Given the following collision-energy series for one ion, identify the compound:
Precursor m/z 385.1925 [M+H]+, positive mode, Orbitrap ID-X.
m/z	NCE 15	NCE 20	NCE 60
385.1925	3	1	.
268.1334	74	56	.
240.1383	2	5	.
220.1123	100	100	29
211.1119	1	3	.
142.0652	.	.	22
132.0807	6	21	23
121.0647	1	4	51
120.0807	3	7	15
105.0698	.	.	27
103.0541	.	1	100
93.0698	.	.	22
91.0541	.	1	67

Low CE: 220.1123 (C16H14N+) most intense. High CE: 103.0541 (C8H7+) most intense.
FRAGMENTS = 268.1334 C17H18NO2+; 220.1123 C16H14N+; 142.0652 C10H8N+; 132.0807 C9H10N+; 121.0647 C8H9O+; 120.0807 C8H10N+; 105.0698 C8H9+; 103.0541 C8H7+
FORMULA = C25H24N2O2
SMILES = Cc1ccccc1OCC(=O)NCC(c1ccccc1)c1c[nH]c2ccccc12
